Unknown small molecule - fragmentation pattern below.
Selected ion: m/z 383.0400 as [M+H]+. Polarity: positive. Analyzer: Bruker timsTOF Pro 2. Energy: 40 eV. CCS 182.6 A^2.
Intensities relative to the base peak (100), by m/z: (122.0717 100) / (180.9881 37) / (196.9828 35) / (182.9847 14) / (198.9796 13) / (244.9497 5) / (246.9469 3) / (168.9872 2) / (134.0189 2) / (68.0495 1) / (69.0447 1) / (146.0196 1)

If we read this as [M+H]+, the neutral should be 383.0400 - 1.0073 = 382.0327 Da.
Elemental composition C15H15ClN4O2S2 (+0.6 ppm, RDBE 10), picked from 211 formulas within 10 ppm.
Going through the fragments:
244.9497 C9H6ClO2S2+, loss of C6H10N4
180.9881 C9H6ClS+, loss of C6H10N4O2S
122.0717 C6H8N3+, loss of C9H8ClNO2S2
The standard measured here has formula C15H15ClN4O2S2 and structure Cc1sc2ccc(Cl)cc2c1S(=O)(=O)NC1CCCn2ncnc21.
